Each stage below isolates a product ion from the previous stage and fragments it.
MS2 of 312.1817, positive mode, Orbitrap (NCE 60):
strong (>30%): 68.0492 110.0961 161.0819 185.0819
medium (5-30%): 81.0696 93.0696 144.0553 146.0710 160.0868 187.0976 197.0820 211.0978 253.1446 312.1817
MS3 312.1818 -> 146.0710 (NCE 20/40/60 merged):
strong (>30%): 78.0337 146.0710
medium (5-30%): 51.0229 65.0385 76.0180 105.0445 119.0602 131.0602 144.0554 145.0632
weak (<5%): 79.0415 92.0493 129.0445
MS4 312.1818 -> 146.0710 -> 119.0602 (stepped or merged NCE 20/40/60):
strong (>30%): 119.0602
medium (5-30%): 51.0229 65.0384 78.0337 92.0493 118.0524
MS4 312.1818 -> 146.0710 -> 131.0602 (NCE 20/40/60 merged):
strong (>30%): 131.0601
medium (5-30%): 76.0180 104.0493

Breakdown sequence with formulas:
C17H22N5O+ -(C9H14N2O)-> C8H8N3+ -(CHN)-> C7H7N2+
C17H22N5O+ -(C9H14N2O)-> C8H8N3+ -(HN)-> C8H7N2+
{"adduct": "[M+H]+", "formula": "C17H21N5O", "smiles": "C12CN(C(C)=O)CC1CC(C)N2c1nc(C)nc2cnccc12", "name": "1-(2-methyl-1-{2-methylpyrido[3,4-d]pyrimidin-4-yl}-octahydropyrrolo[2,3-c]pyrrol-5-yl)ethan-1-one"}
